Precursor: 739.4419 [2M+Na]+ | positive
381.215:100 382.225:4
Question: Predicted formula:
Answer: C21H30N2O3
Question: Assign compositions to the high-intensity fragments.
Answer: 381.215 C21H30N2NaO3+
Question: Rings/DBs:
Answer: 8
Question: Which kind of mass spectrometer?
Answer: Bruker timsTOF Pro 2
Question: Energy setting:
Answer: 40 eV
Question: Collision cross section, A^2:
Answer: 286.7
